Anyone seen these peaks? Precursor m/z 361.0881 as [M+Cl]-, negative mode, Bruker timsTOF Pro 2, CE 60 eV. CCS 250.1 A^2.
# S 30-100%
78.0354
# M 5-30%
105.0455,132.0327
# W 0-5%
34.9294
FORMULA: C14H16F2N4O3
GROUPS: urea; pyridine
SMILES: CCc1onc(C)c1NC(=O)Nc1cccnc1OCC(F)F
NAME: 1-[2-(2,2-difluoroethoxy)pyridin-3-yl]-3-(5-ethyl-3-methyl-1,2-oxazol-4-yl)urea
